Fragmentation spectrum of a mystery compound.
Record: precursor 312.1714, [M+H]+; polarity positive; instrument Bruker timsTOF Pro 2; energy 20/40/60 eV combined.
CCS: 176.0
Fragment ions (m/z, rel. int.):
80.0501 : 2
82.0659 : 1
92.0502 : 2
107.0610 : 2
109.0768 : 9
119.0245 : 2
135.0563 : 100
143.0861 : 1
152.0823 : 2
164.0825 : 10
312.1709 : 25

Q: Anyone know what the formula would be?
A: C18H21N3O2
Q: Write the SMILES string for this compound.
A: Cc1cncc(NC(=O)NCC2CCOC2c2ccccc2)c1
